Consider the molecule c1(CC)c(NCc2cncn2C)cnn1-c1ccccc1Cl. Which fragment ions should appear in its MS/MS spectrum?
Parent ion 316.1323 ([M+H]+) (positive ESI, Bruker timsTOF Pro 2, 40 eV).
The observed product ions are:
83.0615 211
95.0615 999
96.0691 744
157.0773 39
159.0926 63
184.0877 33
219.0567 55
234.0802 71
CCS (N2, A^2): 173.2
